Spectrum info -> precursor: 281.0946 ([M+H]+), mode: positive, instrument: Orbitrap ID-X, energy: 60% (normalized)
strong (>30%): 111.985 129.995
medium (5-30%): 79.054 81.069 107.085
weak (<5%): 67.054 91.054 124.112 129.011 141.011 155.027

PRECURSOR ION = C13H17N2O3S+
FORMULA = C13H16N2O3S
RDBE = 7
GROUPS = carboxylic acid; amide; pyrrolidine; thiazole
SMILES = O=C(O)C1CC2CCCCC2N1C(=O)c1cscn1
